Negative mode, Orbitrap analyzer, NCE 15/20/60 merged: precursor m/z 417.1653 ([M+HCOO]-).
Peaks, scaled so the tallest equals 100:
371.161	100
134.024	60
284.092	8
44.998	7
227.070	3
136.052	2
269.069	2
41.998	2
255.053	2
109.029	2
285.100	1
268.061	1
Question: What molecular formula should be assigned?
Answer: C20H24N2O5
Question: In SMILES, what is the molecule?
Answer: COc1cc(C(=O)Nc2cccc(OCC(=O)N(C)C)c2)cc(OC)c1C
